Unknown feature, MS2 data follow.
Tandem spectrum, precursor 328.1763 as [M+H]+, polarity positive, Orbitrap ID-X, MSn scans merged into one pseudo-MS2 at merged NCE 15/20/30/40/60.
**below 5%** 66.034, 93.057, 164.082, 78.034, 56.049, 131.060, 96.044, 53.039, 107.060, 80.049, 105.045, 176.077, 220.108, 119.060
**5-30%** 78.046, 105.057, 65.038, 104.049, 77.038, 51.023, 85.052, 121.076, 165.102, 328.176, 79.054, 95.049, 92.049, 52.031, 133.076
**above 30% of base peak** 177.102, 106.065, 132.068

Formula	C17H21N5O2
Smiles	Cc1ncnc(C(=O)NCc2ccc(N3CCOCC3)nc2)c1C
